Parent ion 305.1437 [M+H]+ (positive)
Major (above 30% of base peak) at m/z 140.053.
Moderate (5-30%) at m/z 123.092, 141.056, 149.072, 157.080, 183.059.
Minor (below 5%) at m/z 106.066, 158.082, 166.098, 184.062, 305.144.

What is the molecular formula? C15H20N4OS
Structural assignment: CCC(NC(=O)NC(C)c1ccncc1)c1nc(C)cs1
Instrument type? Bruker timsTOF Pro 2
Energy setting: 20 eV
Collision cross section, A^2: 171.1
